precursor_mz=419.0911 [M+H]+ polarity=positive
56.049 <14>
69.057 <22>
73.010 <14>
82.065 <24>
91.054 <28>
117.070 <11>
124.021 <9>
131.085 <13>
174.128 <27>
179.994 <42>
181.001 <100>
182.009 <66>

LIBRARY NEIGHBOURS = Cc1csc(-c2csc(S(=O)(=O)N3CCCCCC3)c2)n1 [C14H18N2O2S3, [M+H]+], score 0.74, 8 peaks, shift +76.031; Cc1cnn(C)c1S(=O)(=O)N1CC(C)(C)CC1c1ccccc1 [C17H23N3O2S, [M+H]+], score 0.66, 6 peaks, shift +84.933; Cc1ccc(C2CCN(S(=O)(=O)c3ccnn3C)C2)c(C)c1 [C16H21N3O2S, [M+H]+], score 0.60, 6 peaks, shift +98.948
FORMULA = C20H22N2O2S3
SMILES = c1c(-c2nc(C)cs2)csc1S(=O)(=O)N1CCC(Cc2ccccc2)CC1
NAME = 4-BENZYL-1-{[4-(4-METHYL-1,3-THIAZOL-2-YL)THIOPHEN-2-YL]SULFONYL}PIPERIDINE
INSTRUMENT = Orbitrap ID-X
COLLISION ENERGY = 60% (normalized)
